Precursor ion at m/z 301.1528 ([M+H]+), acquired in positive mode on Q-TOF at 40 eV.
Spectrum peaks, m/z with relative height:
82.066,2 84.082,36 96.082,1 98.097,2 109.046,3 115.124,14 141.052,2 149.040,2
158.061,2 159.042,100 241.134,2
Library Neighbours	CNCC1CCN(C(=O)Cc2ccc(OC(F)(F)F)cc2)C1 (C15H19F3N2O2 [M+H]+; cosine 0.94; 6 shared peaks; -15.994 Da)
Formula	C15H19F3N2O
Smiles	CNCC1CCN(C(=O)Cc2cccc(C(F)(F)F)c2)C1
